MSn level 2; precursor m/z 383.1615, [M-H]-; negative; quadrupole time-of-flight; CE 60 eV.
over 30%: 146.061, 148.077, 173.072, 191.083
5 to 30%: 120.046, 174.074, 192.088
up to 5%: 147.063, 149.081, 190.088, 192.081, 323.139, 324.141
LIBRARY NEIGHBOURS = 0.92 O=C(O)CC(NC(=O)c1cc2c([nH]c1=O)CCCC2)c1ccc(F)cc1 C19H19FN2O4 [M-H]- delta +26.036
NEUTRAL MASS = 384.1685
FORMULA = C21H24N2O5
FRAGMENTS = 191.083 C10H11N2O2-; 173.072 C10H9N2O-; 148.077 C9H10NO-; 146.061 C9H8NO-; 120.046 C7H6NO-
GROUPS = carboxylic acid; amide; methoxy; benzene ring; pyridine
SMILES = COc1cccc(C(C)(CC(=O)O)NC(=O)c2cc3c([nH]c2=O)CCCC3)c1
